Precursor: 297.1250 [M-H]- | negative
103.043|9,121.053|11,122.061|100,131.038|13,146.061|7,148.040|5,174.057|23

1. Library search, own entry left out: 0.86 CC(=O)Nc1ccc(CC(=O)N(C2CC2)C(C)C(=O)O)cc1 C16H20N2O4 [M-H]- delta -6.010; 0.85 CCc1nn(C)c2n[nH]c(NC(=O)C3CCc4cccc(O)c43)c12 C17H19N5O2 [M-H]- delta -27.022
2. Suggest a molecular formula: C17H18N2O3
3. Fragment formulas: 174.057 C10H8NO2-; 131.038 C8H5NO-; 122.061 C7H8NO-; 121.053 C7H7NO-; 103.043 C7H5N-
4. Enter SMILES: CC(=O)Nc1ccc(CC(=O)Nc2ccc(C)cc2O)cc1
5. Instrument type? Bruker timsTOF Pro 2
6. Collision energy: 40 eV
7. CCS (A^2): 178.4
